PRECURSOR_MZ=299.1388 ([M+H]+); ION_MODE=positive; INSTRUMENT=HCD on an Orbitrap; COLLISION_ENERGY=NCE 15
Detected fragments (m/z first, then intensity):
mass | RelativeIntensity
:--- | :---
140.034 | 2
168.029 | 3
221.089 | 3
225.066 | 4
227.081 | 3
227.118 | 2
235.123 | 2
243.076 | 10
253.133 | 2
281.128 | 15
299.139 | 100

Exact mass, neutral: 298.1317
Which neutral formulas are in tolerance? C17H18N2O3 (-0.7 ppm), C9H20ClFN6O2 (-1.7 ppm), C12H27ClN2S2 (+3.7 ppm); 17 CHNOPSFCl formulas within 5 ppm
Determine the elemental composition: C17H18N2O3
Identify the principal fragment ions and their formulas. 281.128 C17H17N2O2+, 243.076 C13H11N2O3+, 225.066 C13H9N2O2+
Which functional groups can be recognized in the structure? carboxylic acid; amide; benzene ring; pyridine
Write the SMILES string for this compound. CCCCN(C(=O)c1cccc(C(=O)O)n1)c1ccccc1
